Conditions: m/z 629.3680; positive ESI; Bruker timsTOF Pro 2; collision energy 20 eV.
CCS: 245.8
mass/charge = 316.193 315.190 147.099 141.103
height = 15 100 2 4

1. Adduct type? [2M+H]+
2. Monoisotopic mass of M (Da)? 314.1806
3. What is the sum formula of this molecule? C16H24F2N2O2
4. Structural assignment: C1CCN(C(=O)C2(CC)CCC(F)(F)CC2)C2CNC(=O)C12
